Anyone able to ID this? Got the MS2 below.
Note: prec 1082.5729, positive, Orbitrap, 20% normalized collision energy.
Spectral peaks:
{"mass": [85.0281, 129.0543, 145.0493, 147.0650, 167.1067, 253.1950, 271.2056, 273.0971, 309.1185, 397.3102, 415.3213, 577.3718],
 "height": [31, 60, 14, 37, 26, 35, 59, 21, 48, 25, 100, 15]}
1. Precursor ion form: [M+NH4]+
2. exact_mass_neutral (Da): 1064.5403
3. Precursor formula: C51H88NO23+
4. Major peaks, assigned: 577.3718 C33H53O8+, 273.0971 C12H17O7+, 147.0650 C6H11O4+, 145.0493 C6H9O4+, 129.0543 C6H9O3+, 85.0281 C4H5O2+
5. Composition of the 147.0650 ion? C6H11O4+
6. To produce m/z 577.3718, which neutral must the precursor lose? C18H35NO15
7. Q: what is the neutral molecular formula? C51H84O23
8. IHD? 10
9. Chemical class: Lipids and lipid-like molecules > Steroids and steroid derivatives > Steroidal glycosides
10. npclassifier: Terpenoids; Steroids
11. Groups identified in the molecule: alcohol; glycoside; steroid-type tetracycle
12. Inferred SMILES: CC(CCC1(O)OC2CC3C4CC=C5CC(OC6OC(CO)C(OC7OC(CO)C(O)C(O)C7O)C(O)C6OC6OC(C)C(O)C(O)C6O)CCC5(C)C4CCC3(C)C2C1C)COC1OC(CO)C(O)C(O)C1O
13. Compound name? Protodeltonin
14. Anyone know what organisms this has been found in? Balanites aegyptiaca, Trigonella foenum-graecum, Dioscorea sinoparviflora and 5 more
